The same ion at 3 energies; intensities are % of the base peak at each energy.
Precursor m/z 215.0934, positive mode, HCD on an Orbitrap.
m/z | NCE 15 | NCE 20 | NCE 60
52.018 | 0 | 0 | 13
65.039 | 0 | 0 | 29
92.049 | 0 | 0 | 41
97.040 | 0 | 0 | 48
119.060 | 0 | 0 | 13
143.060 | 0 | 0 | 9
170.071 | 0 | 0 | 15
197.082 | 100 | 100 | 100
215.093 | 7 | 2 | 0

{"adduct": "[M+H]+", "fragments": "197.082 C11H9N4+, 170.071 C10H8N3+, 119.060 C7H7N2+, 92.049 C6H6N+", "formula": "C11H10N4O", "class": "Benzenoids > Benzene and substituted derivatives > Anilides", "name": "BG45", "smiles": "Nc1ccccc1NC(=O)c1cnccn1"}
